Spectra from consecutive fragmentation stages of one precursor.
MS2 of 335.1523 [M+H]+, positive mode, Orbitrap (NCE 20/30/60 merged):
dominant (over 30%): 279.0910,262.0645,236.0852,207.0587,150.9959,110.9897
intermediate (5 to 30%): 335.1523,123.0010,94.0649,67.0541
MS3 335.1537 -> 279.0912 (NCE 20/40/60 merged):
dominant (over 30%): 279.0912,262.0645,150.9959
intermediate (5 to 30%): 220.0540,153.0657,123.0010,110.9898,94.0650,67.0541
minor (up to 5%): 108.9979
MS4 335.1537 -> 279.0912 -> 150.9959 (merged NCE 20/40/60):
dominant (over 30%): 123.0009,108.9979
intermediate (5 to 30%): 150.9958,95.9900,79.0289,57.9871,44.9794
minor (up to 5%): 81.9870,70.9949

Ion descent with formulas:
C16H23N4O2S+ -(C4H8)-> C12H15N4O2S+ -(C6H12N2O)-> C6H3N2OS+
FORMULA: C16H22N4O2S
SMILES: n1nc(-c2ccsc2)oc1C1CCCN(C(=O)NC(C)(C)C)C1
